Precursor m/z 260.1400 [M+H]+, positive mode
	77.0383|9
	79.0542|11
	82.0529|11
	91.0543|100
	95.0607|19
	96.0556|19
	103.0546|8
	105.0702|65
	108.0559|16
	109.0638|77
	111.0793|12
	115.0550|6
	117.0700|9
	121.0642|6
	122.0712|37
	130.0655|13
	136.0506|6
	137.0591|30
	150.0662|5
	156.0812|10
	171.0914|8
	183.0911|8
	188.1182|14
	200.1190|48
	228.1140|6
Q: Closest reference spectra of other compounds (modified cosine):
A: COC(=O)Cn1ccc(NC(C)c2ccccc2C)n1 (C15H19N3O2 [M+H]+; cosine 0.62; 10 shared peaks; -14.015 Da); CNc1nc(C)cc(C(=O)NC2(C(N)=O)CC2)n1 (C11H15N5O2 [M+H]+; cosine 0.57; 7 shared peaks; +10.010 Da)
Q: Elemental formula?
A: C14H17N3O2
Q: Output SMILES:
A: COCC(=O)Nc1cc(CCc2ccccc2)n[nH]1
Q: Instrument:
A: Bruker timsTOF Pro 2
Q: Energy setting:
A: 40 eV
Q: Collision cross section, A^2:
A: 161.1
